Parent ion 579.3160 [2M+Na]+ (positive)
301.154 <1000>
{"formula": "C15H22N2O3", "instrument": "Bruker timsTOF Pro 2", "collision_energy": "stepped 20/40/60 eV", "ccs": "236.9"}
